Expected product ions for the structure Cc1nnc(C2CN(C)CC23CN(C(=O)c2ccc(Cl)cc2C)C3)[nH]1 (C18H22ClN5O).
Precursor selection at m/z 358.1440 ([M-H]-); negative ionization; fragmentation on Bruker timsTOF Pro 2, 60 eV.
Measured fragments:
175.1026 = 9
175.0972 = 13 "C9H11N4-"
161.0826 = 51
148.0876 = 18
147.0711 = 7
134.0740 = 10
134.0696 = 16 "C7H8N3-"
125.0154 = 21 "C7H6Cl-"
120.0562 = 9 "C6H6N3-"
119.0597 = 6 "C7H7N2-"
119.0495 = 6 "C8H7O-"
108.0564 = 100 "C5H6N3-"
CCS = 188.1
